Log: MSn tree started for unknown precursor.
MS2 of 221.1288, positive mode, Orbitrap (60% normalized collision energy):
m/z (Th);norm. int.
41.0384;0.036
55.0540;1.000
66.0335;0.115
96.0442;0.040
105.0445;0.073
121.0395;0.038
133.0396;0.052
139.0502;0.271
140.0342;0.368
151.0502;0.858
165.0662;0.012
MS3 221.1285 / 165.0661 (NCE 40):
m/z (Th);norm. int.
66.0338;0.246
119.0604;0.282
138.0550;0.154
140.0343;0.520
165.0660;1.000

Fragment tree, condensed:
C12H17N2O2+, minus C4H8 gives C8H9N2O2+
{"adduct": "[M+H]+", "formula": "C12H16N2O2", "smiles": "CC1CCCCN1c1cc(C(=O)O)ccn1"}
